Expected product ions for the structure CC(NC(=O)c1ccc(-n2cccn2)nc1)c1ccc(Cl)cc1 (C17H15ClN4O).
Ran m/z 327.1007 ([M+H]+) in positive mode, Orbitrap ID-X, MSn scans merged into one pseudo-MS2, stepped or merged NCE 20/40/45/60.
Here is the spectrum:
# m/z	norm. int.	assignment
44.0131	11.0	CH2NO+
77.0384	12.0	C6H5+
78.0337	17.0	C5H4N+
103.0540	20.0	C8H7+
117.0571	12.3	C8H7N+
139.0307	22.7	C8H8Cl+
189.0770	100.0	C9H9N4O+
327.1005	62.1	C17H16ClN4O+
